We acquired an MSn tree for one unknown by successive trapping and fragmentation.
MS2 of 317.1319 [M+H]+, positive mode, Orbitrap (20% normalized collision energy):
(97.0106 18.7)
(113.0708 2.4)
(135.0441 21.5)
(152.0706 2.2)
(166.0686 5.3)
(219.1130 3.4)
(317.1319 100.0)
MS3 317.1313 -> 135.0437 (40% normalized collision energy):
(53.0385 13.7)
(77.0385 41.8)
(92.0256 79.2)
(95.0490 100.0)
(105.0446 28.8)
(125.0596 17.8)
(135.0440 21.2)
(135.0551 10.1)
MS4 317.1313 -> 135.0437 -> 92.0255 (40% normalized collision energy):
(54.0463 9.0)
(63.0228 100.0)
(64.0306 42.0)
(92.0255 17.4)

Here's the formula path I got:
C17H21N2O2S+ -(C9H14N2S)-> C8H7O2+ -(C2H3O)-> C6H4O+
formula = C17H20N2O2S
smiles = COc1ccc(C(=O)NC2CCN(Cc3ccsc3)C2)cc1
name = 4-methoxy-N-{1-[(thiophen-3-yl)methyl]pyrrolidin-3-yl}benzamide
